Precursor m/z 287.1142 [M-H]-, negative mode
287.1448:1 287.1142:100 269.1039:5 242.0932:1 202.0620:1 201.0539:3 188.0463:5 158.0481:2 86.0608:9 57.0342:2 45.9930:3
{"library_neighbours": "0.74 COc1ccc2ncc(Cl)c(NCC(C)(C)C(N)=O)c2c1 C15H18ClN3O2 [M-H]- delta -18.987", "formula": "C14H16N4O3", "neutral_losses": "H2O (water) to 269.1039", "smiles": "CC(C)(CNc1ccnc2c([N+](=O)[O-])cccc12)C(N)=O", "instrument": "Orbitrap ID-X", "collision_energy": "stepped or merged NCE 20/45/60"}
